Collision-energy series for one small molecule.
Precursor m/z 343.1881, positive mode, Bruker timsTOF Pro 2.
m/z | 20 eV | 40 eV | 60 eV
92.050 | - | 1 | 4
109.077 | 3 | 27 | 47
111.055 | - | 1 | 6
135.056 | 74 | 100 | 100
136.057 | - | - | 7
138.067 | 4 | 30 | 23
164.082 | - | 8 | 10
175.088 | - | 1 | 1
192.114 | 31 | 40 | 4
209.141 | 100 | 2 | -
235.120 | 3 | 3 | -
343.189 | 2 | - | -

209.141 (C10H17N4O+) dominates at low energy and 135.056 (C7H7N2O+) at high energy.
Q: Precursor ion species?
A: [M+H]+
Q: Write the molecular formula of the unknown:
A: C17H22N6O2
Q: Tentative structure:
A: Cc1cc(NC(=O)NC2CCN(c3nccn(C)c3=O)CC2)ccn1
